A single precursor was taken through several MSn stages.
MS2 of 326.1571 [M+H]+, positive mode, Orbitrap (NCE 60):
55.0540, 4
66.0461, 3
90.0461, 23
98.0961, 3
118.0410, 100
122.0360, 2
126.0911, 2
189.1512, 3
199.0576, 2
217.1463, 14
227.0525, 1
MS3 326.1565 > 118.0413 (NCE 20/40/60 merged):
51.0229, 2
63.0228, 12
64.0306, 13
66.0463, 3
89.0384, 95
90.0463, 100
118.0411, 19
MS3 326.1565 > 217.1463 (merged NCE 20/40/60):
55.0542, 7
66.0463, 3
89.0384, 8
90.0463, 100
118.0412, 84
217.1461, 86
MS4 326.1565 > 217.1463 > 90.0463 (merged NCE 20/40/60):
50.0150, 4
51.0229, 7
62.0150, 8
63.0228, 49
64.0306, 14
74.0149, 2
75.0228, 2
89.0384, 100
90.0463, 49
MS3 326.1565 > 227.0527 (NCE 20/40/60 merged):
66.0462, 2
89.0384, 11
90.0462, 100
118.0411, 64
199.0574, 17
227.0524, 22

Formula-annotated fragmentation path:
C20H24NOS+ -(C12H18NS)-> C8H6O+
C20H24NOS+ -(C6H5S)-> C14H19NO+ -(C7H13NO)-> C7H6+
C20H24NOS+ -(C6H13N)-> C14H11OS+
- Formula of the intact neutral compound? C20H23NOS
- What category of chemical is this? Benzoic acids and derivatives
- Can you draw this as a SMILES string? c1cc(C(=O)N2CCCCCC2)ccc1CSc1ccccc1
- Identify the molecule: 1-azepanyl-[4-[(phenylthio)methyl]phenyl]methanone
